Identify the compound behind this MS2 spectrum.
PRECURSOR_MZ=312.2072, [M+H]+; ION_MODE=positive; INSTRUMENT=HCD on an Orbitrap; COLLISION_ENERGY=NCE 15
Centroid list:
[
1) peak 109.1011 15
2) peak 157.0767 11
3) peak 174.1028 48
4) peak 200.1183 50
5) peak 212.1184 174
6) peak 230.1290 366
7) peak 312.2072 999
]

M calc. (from [M+H]+): 312.2072 - 1.0073 = 311.1999 Da
Filtering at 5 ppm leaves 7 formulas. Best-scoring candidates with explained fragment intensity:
C11H27ClFN7 -0.4 ppm, 55%
C19H25N3O +0.5 ppm, 100%
C9H23F2N9O +1.8 ppm, 98%
C11H29N5O3S +2.6 ppm, 89%
C16H26FN3O2 -3.2 ppm, 4%
best_formula=C19H25N3O ppm_error=+0.5 rdbe=9
Annotated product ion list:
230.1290 C13H16N3O+, loss of C6H10
212.1184 C13H14N3+, loss of C6H12O
200.1183 C12H14N3+, loss of C7H12O
174.1028 C10H12N3+, loss of C9H14O
Each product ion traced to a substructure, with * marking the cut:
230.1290 *OCCC(*)NCc1ccccc1-n1ccnc1
174.1028 *NCc1ccccc1-n1ccnc1
Structure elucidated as c1ccc(-n2ccnc2)c(CNC2CCOC3(CCCC3)C2)c1; its formula is C19H25N3O.
